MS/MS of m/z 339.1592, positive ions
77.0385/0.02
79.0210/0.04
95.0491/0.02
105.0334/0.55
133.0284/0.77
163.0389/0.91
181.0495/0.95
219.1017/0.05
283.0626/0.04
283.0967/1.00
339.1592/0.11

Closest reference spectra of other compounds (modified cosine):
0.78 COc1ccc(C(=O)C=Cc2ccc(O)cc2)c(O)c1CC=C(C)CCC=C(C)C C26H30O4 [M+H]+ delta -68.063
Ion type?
[M+H]+
Mass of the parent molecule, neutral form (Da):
338.1518
Which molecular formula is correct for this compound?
C21H22O4
Can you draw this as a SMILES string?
COc1ccc(C(=O)C=Cc2ccc(O)cc2)c(O)c1CC=C(C)C
Identified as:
4-Hydroxyderricin
Most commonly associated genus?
Angelica
Instrument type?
Orbitrap ID-X
Which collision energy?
NCE 20/30/60 merged
